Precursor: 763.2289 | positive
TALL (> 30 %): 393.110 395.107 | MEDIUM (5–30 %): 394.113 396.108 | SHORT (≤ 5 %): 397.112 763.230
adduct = [2M+Na]+
neutral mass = 370.1197
formula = C19H19ClN4O2
instrument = Bruker timsTOF Pro 2
collision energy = 20 eV
ccs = 273.2
